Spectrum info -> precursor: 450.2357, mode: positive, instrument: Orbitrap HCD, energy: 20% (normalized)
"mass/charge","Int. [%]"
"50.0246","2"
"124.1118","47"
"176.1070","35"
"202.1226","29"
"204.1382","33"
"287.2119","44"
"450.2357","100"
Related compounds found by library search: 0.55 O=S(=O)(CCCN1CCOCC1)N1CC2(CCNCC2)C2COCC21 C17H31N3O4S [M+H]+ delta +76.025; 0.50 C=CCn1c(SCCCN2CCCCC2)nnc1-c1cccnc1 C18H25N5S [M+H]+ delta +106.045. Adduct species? [M+H]+. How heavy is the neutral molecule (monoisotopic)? 449.2290. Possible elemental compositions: C24H30F3N3O2 (-1.3 ppm), C13H33ClFN9O5 (+1.6 ppm), C13H35N7O8S (+3.7 ppm); 68 CHNOPSFCl formulas within 5 ppm. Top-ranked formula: C24H30F3N3O2. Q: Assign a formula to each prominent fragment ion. 287.2119 C18H27N2O+, 204.1382 C13H18NO+, 202.1226 C13H16NO+, 176.1070 C11H14NO+, 124.1118 C8H14N+. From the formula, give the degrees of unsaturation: 10. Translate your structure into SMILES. FC(F)(F)c1ccc(OC2CCN(C3CCN(CCOc4ccccc4)CC3)CC2)nc1.
